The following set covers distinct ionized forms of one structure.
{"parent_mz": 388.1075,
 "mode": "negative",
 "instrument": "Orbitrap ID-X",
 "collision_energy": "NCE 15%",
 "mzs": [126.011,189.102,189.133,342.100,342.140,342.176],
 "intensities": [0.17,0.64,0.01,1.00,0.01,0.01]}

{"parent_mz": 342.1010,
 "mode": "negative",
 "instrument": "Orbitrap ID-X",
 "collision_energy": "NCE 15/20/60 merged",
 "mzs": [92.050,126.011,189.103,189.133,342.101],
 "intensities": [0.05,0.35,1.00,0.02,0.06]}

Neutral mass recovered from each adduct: 343.1093 from 388.1075 as [M+HCOO]-, 343.1083 from 342.1010 as [M-H]-.
What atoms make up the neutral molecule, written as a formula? C18H18ClN3O2. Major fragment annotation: from the [M+HCOO]- precursor, 342.100 C18H17ClN3O2-. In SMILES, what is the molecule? O=C(Nc1ccc(C(=O)N2CCCC2)cc1)Nc1cccc(Cl)c1.
